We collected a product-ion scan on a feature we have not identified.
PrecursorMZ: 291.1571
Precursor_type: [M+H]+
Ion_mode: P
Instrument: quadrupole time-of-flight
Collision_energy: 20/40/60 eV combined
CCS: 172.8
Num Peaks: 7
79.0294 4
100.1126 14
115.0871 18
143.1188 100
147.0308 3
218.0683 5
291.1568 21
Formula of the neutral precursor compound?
C13H18N6O2
Structure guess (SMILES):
CCN(CC)CCNC(=O)c1nc(-c2cnccn2)no1
